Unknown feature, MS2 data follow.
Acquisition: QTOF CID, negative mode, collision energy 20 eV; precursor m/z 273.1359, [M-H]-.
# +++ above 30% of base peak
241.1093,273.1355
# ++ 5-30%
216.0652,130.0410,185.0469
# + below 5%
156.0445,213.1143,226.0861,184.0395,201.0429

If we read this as [M-H]-, the neutral should be 273.1359 + 1.0073 = 274.1432 Da.
Only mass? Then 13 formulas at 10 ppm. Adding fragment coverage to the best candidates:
C14H18N4O2 +0.7 ppm, 100%
C13H22O6 +5.6 ppm, 93%
C13H23ClN2O2 -5.9 ppm, 97%
Preferred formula C14H18N4O2 -- +0.7 ppm, RDBE 8, strongest fragment support.
MS2 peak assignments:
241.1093 C13H13N4O-, loss of methanol (CH4O)
216.0652 C10H8N4O2-, loss of C4H9
185.0469 C9H5N4O-, loss of C5H12O
130.0410 C7H4N3-, loss of C7H13NO2
Annotation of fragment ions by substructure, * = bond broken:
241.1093 *C(=O)C(Nc1ccc2nccnc2n1)C(C)(C)C
216.0652 *C(Nc1ccc2nccnc2n1)C(=O)OC
185.0469 *C(=O)C(*)Nc1ccc2nccnc2n1
130.0410 *c1ccc2nccnc2n1
Final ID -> COC(=O)C(Nc1ccc2nccnc2n1)C(C)(C)C | C14H18N4O2
